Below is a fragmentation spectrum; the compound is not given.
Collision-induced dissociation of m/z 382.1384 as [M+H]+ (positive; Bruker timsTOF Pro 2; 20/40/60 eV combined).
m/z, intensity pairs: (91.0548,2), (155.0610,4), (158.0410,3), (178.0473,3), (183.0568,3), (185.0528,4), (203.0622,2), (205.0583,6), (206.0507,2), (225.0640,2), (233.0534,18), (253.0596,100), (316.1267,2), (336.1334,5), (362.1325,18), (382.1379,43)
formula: C18H18F3N3O3
smiles: Cc1ccccc1-n1ncc(C(=O)N2CCC(C)(C(=O)O)C2)c1C(F)(F)F
